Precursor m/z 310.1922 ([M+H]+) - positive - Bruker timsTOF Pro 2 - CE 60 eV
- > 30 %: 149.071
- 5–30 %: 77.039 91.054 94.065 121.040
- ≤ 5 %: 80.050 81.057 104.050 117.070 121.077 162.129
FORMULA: C19H23N3O
RDBE: 10
SMILES: O=C(c1[nH]nc2c1CCCC2)N1CCC(Cc2ccccc2)C1
